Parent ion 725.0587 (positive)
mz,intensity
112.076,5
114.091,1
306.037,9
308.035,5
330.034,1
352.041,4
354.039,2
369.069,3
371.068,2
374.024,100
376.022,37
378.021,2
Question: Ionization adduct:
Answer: [2M+Na]+
Question: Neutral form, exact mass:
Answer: 351.0343
Question: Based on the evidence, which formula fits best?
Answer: C13H15ClFNO5S
Question: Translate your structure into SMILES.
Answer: COCC1(C(=O)O)CCCN1S(=O)(=O)c1cccc(Cl)c1F
Question: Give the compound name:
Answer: 1-(3-chloro-2-fluorobenzenesulfonyl)-2-(methoxymethyl)pyrrolidine-2-carboxylic acid
Question: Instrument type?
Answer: Bruker timsTOF Pro 2
Question: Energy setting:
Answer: stepped 20/40/60 eV
Question: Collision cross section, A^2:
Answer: 255.7
